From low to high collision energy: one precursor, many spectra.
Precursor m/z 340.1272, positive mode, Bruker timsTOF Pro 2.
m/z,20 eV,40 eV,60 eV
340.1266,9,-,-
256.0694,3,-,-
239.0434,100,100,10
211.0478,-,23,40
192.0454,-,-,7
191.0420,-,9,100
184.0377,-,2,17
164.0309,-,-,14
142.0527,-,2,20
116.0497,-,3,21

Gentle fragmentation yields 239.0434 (C11H6F3N2O+) as the main ion, while stronger fragmentation makes 191.0420 (C10H5F2N2+) the main ion.
Q: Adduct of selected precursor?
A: [M+H]+
Q: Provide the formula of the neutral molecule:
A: C16H16F3N3O2
Q: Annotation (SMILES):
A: O=C(NC1CCOCC1)c1ccc(-n2ccc(C(F)(F)F)n2)cc1
